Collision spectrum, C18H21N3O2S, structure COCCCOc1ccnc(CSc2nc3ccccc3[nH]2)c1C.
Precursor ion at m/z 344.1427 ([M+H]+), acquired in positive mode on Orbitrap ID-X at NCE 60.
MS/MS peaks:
TALL [> 30 %] at m/z 154.0326 [C7H8NOS+]	119.0608 [C7H7N2+]	45.0337 [C2H5O+]	73.0650 [C4H9O+].
MEDIUM [5–30 %] at m/z 150.0919 [C9H12NO+]	168.0485 [C8H10NOS+]	136.0762 [C8H10NO+]	122.0604 [C7H8NO+]	123.0683 [C7H9NO+]	107.0733 [C7H9N+]	106.0655 [C7H8N+].
SHORT [≤ 5 %] at m/z 222.1037	226.0907 [C11H16NO2S+]	124.0761 [C7H10NO+]	239.1065	94.0654 [C6H8N+].
